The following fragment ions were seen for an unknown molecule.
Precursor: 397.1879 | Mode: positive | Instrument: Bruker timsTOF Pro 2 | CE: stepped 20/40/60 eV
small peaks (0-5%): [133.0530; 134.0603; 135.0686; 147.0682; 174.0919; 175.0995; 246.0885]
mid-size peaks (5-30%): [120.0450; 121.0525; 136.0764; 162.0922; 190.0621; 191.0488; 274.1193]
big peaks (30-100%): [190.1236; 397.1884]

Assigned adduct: [M+H]+. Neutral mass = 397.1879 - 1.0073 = 396.1806 Da.
Formula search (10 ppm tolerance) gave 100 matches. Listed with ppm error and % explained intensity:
C12H26FN8O4P +1.9 ppm, 100%
C21H24N4O4 +2.2 ppm, 100%
C11H22F2N10O4 +3.2 ppm, 100%
Fragment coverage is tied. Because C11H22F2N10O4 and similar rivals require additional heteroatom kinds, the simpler C21H24N4O4 is chosen (+2.2 ppm; RDBE 12).
Observed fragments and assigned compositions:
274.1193 C14H16N3O3+, loss of C7H9NO
190.1236 C12H16NO+, loss of C9H9N3O3
190.0621 C9H8N3O2+, loss of C12H17NO2
174.0919 C11H12NO+, loss of C10H13N3O3
162.0922 C10H12NO+, loss of C11H13N3O3
136.0764 C8H10NO+, loss of C13H15N3O3
120.0450 C7H6NO+, loss of C14H19N3O3
Q: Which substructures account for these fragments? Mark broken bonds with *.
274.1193 *CCC(CC*)NC(=O)c1c(C)oc2ncn(C)c(=O)c12
190.1236 *C1CCN(c2ccccc2OC)CC1
174.0919 *Oc1ccccc1N1CCC(*)CC1
120.0450 *N(*)c1ccccc1OC
Conclusion: N-[1-(2-methoxyphenyl)piperidin-4-yl]-3,6-dimethyl-4-oxo-3H,4H-furo[2,3-d]pyrimidine-5-carboxamide, C21H24N4O4, COc1ccccc1N1CCC(NC(=O)c2c(C)oc3ncn(C)c(=O)c23)CC1.
